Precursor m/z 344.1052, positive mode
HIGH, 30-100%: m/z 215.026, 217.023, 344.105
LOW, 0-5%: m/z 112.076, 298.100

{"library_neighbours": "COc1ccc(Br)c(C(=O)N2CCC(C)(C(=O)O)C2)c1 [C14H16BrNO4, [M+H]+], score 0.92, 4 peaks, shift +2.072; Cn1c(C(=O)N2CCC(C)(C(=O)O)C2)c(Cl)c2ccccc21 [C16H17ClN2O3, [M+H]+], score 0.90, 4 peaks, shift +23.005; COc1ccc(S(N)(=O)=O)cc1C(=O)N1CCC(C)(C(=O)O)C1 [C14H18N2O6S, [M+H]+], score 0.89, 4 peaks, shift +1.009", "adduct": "[M+H]+", "formula": "C19H18ClNO3", "fragments": "215.026 C13H8ClO+", "rdbe": "11", "smiles": "O=C(O)C1CCN(C(=O)c2cc(-c3ccccc3)ccc2Cl)CC1", "instrument": "Bruker timsTOF Pro 2", "collision_energy": "20 eV", "ccs": "182.2"}
